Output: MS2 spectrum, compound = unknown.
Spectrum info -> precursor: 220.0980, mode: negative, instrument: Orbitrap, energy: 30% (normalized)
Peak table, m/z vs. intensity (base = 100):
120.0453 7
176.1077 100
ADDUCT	[M-H]-
PRECURSOR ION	C12H14NO3-
NEUTRAL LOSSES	CO2 (carbon dioxide) to 176.1077
FORMULA	C12H15NO3
GROUPS	carboxylic acid; amide; benzene ring
SMILES	CC(C)(C)NC(=O)c1ccccc1C(=O)O
